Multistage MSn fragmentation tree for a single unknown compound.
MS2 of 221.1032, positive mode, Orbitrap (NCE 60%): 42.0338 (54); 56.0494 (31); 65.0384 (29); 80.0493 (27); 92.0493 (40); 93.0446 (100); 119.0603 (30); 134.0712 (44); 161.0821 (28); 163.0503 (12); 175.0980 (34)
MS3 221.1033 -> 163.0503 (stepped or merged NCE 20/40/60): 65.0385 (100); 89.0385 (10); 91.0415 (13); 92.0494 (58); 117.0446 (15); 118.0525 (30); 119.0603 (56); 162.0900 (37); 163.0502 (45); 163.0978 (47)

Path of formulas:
C10H13N4O2+ -(C2H6N2)-> C8H7N2O2+
1. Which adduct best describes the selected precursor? [M+H]+
2. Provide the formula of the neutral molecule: C10H12N4O2
3. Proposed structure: Cc1nn(C)cc1-c1ccn(CC(=O)O)n1
